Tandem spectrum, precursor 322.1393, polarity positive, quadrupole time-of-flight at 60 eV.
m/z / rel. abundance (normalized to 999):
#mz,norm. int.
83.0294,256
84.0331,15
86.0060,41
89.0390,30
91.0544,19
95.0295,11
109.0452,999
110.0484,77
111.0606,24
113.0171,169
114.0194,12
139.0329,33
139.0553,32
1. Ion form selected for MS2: [M+H]+
2. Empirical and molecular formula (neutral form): C16H20FN3OS
3. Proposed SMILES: COc1ccc(F)cc1CNC1CCN(c2nccs2)CC1
